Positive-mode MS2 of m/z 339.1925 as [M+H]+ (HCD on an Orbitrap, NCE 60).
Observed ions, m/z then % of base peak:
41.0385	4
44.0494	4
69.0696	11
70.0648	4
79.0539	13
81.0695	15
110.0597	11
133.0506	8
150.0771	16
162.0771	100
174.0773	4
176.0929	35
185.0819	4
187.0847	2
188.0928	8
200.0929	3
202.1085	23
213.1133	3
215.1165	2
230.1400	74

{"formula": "C18H22N6O", "smiles": "c12ncnc(N3CCC(COc4ncccc4C)CC3)c1cnn2C"}
